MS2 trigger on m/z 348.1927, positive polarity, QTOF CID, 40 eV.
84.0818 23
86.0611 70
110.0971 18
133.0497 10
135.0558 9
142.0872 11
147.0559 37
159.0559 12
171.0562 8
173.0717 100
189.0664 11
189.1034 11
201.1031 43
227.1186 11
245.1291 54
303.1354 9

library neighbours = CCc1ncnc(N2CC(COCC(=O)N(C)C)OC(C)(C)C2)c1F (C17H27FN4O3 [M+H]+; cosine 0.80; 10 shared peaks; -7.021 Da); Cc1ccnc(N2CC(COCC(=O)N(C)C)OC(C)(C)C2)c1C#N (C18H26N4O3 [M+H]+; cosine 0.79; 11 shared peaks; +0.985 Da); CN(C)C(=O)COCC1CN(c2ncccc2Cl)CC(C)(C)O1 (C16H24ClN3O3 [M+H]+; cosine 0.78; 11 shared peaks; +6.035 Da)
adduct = [M+H]+
candidate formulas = C11H22F5N7 (-0.8 ppm), C18H25N3O4 (+2.6 ppm), C16H22FN7O (-4.5 ppm), C19H26FN3S (+6.6 ppm); 35 CHNOPSFCl formulas within 10 ppm
formula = C18H25N3O4
fragments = 245.1291 C14H17N2O2+, 173.0717 C10H9N2O+, 86.0611 C4H8NO+
name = 2-{[4-(1,3-benzoxazol-2-yl)-6,6-dimethylmorpholin-2-yl]methoxy}-N,N-dimethylacetamide
smiles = C1C(COCC(=O)N(C)C)OC(C)(C)CN1c1nc2ccccc2o1
